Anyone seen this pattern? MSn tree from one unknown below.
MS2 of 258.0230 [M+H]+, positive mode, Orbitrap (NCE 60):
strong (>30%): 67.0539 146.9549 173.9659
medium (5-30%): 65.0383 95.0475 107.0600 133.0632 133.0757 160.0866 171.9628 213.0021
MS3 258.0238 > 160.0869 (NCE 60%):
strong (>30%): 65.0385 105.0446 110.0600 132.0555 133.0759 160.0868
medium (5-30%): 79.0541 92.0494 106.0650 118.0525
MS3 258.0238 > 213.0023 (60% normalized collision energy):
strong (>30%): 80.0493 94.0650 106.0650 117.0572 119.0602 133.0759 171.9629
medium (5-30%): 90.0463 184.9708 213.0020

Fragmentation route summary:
C9H13BrN3O+ -(BrH3O)-> C9H10N3+
C9H13BrN3O+ -(CH3NO)-> C8H10BrN2+
FORMULA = C9H12BrN3O
SMILES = OC1(CNc2ncncc2Br)CCC1
